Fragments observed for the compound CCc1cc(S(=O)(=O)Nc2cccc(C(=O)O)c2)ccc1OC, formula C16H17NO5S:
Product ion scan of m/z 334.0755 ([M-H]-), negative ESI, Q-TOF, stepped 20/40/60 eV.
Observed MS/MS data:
Peak	mass/charge	Relative
1	92.050	3
2	120.059	4
3	136.053	3
4	183.012	6
5	185.028	3
6	196.076	5
7	198.035	2
8	199.043	5
9	210.092	4
10	211.100	27
11	260.038	3
12	260.074	3
13	274.054	3
14	275.062	12
15	290.086	5
16	319.051	3
17	334.075	100
